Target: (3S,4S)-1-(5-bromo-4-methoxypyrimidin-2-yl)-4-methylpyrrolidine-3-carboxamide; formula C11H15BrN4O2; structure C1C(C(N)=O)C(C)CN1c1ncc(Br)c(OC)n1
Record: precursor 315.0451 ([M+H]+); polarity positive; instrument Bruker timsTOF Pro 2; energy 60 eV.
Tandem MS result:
{(79.029 7) C4H3N2+|(80.038 39) C4H4N2+|(80.052 8)|(82.066 11) C5H8N+|(92.050 18) C6H6N+|(93.045 11) C5H5N2+|(107.061 15) C6H7N2+|(108.067 11) C6H8N2+|(117.929 23)|(147.939 17)|(151.087 11)|(158.071 7) C9H8N3+|(158.956 7) C4H4BrN2+|(186.950 100) C5H4BrN2O+|(209.980 7) C8H7BrN2+|(215.975 10) C6H7BrN3O+|(227.978 41) C7H7BrN3O+|(239.976 59) C8H7BrN3O+|(253.989 11)|(264.987 11) C10H8BrN3O+}
CCS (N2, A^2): 161.6
